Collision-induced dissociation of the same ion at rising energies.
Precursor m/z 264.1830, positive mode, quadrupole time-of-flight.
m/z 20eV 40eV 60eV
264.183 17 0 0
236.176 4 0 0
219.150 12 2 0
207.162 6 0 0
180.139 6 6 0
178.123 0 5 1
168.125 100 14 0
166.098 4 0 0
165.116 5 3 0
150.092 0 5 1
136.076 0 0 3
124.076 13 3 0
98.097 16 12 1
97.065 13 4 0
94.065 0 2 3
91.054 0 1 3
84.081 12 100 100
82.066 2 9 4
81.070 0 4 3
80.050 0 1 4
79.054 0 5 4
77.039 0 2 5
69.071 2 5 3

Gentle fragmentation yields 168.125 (C7H14N5+) as the main ion, while stronger fragmentation makes 84.081 (C5H10N+) the main ion.
Which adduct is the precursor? [M+H]+
Top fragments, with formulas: 168.125 C7H14N5+, 124.076 C7H10NO+, 98.097 C6H12N+, 97.065 C6H9O+, 84.081 C5H10N+
Based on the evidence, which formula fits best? C13H21N5O
Tentative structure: CC(C(=O)N1CCCCC1Cc1nn[nH]n1)C1CC1
